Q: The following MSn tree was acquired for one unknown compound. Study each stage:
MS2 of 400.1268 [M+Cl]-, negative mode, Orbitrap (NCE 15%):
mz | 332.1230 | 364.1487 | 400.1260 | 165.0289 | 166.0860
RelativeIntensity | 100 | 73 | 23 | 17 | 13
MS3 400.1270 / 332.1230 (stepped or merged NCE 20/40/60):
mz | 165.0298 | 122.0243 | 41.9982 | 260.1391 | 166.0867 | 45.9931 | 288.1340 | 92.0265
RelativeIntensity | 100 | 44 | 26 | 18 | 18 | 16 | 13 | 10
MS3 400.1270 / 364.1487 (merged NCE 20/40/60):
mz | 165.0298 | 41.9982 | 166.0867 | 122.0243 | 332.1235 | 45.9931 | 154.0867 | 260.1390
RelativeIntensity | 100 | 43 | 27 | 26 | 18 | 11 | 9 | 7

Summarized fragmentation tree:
C17H23ClN3O6-, minus CH5ClO gives C16H18N3O5-
C17H23ClN3O6-, minus ClH gives C17H22N3O6-
What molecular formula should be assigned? C17H23N3O6. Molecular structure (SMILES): COC(=O)C(CC(C)C)NC(=O)CCNC(=O)c1ccc([N+](=O)[O-])cc1.
